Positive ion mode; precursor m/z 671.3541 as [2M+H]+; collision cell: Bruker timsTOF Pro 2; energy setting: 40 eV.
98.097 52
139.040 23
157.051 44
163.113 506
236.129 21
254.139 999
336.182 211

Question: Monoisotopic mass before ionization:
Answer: 335.1733
Question: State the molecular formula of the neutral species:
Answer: C18H25NO5
Question: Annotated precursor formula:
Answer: C36H51N2O10+
Question: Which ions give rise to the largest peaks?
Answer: 336.182 C18H26NO5+; 254.139 C13H20NO4+; 163.113 C11H15O+; 157.051 C7H9O4+; 98.097 C6H12N+
Question: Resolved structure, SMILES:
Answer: Cc1ccc(C2CC(C)CCN2C(=O)C2=CC(O)C(O)C(O)C2)o1
